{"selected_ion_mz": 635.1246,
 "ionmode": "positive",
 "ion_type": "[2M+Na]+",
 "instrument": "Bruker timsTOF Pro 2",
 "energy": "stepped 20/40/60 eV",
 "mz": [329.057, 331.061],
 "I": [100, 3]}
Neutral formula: C14H14N2O4S.
